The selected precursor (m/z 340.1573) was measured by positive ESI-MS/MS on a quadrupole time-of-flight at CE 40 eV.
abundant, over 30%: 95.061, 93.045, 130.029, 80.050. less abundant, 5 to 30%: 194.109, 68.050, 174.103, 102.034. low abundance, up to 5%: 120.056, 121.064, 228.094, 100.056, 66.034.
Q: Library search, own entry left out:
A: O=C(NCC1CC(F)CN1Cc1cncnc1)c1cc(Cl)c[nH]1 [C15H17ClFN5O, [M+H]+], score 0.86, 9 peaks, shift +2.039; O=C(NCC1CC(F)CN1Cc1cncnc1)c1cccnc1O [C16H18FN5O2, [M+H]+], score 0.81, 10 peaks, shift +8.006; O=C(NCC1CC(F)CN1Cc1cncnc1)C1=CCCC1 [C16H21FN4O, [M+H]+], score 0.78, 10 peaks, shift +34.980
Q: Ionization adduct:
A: [M+H]+
Q: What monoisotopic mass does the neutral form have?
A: 339.1495
Q: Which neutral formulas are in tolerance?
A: C18H18FN5O (+1.4 ppm), C12H20F3N5O3 (-5.3 ppm), C16H28Cl2FNO (-9.4 ppm); 43 CHNOPSFCl formulas within 10 ppm
Q: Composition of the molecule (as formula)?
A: C18H18FN5O
Q: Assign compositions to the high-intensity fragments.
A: 130.029 C8H4NO+; 95.061 C5H7N2+; 93.045 C5H5N2+
Q: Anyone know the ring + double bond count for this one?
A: 12
Q: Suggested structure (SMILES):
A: N#Cc1cccc(C(=O)NCC2CC(F)CN2Cc2cncnc2)c1
